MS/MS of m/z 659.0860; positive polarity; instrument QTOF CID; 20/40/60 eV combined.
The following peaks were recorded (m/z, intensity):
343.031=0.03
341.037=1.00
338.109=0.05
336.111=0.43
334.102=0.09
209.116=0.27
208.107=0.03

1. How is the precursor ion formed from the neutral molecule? [2M+Na]+
2. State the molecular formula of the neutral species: C15H11FN2O3S
3. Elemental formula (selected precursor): C30H22F2N4NaO6S2+
